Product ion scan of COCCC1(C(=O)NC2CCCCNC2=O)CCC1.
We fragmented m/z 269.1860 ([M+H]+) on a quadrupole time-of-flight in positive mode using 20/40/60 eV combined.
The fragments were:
81.0712=100 C6H9+;
141.0919=99 C8H13O2+;
113.0969=87 C7H13O+;
237.1606=63 C13H21N2O2+;
79.0556=42 C6H7+;
269.1863=28 C14H25N2O3+;
251.1760=10 C14H23N2O2+;
77.0401=10 C6H5+;
83.0865=9 C6H11+;
84.0826=6 C5H10N+;
126.0924=6 C7H12NO+;
209.1295=4 C11H17N2O2+;
98.0609=2 C5H8NO+
CCS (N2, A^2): 163.9
